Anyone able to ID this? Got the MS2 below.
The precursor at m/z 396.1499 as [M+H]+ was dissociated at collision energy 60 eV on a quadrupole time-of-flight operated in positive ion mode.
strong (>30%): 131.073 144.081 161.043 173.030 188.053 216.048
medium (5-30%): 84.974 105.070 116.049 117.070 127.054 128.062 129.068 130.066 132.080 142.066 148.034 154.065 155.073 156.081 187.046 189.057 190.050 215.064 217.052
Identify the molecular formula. C20H21N5O2S
Propose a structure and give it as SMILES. Cc1ccc(-c2nc(C(=O)N3CCN(c4cnn(C)c4)C(=O)C3)cs2)c(C)c1
